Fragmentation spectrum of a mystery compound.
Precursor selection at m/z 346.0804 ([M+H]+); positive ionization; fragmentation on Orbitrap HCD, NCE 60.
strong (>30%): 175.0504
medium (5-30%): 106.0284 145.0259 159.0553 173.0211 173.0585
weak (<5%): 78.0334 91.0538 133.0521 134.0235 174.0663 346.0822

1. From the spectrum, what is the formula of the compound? C17H10F3N3O2
2. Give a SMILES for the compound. c1ccc(-c2nc(-c3ccc4oc(C)nc4c3)no2)c(C(F)(F)F)c1
